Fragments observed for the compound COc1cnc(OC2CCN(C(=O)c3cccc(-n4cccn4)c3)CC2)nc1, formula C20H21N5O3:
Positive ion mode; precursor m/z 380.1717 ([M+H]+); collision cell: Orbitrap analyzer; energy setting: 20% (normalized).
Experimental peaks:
Dominant (30-100%) | 254.1287 [C15H16N3O+]
Intermediate (5-30%) | 127.0498 [C5H7N2O2+] 171.0551 [C10H7N2O+]
Minor (0-5%) | 157.0757 380.1723 [C20H22N5O3+]
